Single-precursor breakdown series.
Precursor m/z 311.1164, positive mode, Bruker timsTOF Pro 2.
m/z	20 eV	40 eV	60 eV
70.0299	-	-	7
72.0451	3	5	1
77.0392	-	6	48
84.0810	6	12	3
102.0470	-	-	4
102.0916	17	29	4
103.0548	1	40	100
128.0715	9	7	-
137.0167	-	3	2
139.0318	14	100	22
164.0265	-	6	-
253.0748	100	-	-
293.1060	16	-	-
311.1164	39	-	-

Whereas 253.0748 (C12H14ClN2O2+) is the most intense fragment under gentle conditions, 103.0548 (C8H7+) prevails under harsh ones.
Question: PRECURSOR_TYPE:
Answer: [M+H]+
Question: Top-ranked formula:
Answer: C15H19ClN2O3
Question: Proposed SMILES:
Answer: N1(C(=O)C(=O)NCCc2ccccc2Cl)CCOC(C)C1
